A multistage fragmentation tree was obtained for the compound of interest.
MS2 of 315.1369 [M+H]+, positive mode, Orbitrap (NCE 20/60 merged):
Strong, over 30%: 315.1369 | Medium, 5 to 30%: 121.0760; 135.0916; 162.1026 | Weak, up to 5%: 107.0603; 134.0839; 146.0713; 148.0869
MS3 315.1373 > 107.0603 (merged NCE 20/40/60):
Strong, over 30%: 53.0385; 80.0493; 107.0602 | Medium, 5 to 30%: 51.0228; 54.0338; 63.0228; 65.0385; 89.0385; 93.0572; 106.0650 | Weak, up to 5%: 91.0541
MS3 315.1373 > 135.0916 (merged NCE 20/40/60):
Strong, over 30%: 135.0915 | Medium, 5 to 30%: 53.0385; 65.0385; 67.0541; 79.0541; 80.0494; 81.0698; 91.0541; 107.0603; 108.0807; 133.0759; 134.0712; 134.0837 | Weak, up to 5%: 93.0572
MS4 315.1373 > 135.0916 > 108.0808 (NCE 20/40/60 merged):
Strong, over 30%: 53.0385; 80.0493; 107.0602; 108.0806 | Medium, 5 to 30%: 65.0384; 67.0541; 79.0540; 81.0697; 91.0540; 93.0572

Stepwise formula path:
C17H20ClN4+ -(C11H13ClN2)-> C6H7N2+
1. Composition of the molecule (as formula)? C17H19ClN4
2. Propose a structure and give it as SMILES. Clc1cccc(N2CCN(c3ncnc4c3CCC4)CC2)c1
